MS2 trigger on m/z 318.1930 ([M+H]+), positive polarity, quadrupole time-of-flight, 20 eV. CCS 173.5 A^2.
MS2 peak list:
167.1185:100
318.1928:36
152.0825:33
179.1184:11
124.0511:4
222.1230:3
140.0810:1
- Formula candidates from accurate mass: C16H23N5O2 (+1.7 ppm), C16H31NOS2 (+3.2 ppm), C11H23F4N5O (+5.8 ppm); 15 CHNOPSFCl formulas within 10 ppm
- Formula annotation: C16H23N5O2
- Which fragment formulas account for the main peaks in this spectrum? 179.1184 C10H15N2O+; 167.1185 C9H15N2O+; 152.0825 C7H10N3O+; 124.0511 C5H6N3O+
- Substructure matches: pyrazole; pyrimidine
- SMILES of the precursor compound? CCOc1cc(NCC2CCOC2c2ccnn2CC)ncn1
